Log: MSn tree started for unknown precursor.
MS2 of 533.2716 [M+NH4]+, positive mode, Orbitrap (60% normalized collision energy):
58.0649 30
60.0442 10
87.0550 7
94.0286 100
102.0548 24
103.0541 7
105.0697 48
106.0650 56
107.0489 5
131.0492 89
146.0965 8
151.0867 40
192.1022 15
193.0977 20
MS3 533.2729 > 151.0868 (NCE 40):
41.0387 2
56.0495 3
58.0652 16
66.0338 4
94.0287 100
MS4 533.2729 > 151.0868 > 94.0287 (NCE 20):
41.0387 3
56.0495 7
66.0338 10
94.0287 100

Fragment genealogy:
C25H37N6O7+ -(C17H26N4O6)-> C8H11N2O+ -(C3H7N)-> C5H4NO+
Formula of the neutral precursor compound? C25H33N5O7. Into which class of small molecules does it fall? Peptidomimetics / Hybrid peptides. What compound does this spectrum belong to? Asterinin D. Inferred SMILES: CCC(NC(=O)CC(NC(=O)C(CO)NC(=O)C(CC)NC(=O)c1ccc[nH]1)c1ccccc1)C(=O)O. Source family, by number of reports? Asteraceae.
